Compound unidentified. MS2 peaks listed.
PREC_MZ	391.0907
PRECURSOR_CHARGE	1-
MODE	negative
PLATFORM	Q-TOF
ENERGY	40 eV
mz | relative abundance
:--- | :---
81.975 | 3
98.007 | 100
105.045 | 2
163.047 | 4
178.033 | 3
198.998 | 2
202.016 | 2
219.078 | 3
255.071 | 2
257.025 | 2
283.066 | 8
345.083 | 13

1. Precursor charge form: [M+HCOO]-
2. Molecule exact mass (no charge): 346.0922
3. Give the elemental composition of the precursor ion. C17H19N4O3S2-
4. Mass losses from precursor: CH2O2 (formic acid from the adduct) to 345.083
5. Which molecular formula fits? C16H18N4OS2
6. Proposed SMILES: Cc1csc(C2(NC(C)=O)CCN(Cc3cc(C#N)cs3)C2)n1
7. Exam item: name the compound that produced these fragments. N-{1-[(4-cyanothiophen-2-yl)methyl]-3-(4-methyl-1,3-thiazol-2-yl)pyrrolidin-3-yl}acetamide
